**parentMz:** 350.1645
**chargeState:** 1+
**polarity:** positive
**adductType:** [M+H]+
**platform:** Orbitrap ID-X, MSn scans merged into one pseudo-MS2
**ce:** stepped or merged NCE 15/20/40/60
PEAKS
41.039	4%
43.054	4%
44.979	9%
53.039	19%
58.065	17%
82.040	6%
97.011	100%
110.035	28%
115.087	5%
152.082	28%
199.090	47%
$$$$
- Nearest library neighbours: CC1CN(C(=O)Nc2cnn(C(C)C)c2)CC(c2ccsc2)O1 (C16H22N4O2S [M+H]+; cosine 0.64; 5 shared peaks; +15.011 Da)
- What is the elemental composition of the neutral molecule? C16H23N5O2S
- Which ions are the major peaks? 199.090 C9H15N2OS+; 152.082 C7H10N3O+; 115.087 C5H11N2O+; 110.035 C4H4N3O+; 97.011 C5H5S+; 82.040 C3H4N3+; 58.065 C3H8N+; 53.039 C4H5+
- functional_groups: amide; urea; thiophene; pyrazole
- Identify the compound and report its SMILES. CCCn1nccc1NC(=O)NC(CC)C(=O)NCc1cccs1
